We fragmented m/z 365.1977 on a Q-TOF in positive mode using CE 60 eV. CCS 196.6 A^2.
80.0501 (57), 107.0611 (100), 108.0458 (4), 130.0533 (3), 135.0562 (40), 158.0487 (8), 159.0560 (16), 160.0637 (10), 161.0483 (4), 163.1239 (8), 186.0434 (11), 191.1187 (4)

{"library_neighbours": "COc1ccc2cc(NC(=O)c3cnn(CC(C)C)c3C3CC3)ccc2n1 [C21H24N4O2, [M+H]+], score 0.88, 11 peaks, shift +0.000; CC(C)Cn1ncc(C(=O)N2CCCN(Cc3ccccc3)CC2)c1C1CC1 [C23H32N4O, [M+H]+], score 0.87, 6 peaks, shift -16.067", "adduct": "[M+H]+", "neutral_mass": "364.1899", "formula": "C21H24N4O2", "smiles": "C(=O)(Nc1ccc(OC)c2ncccc12)c1cnn(CC(C)C)c1C1CC1"}
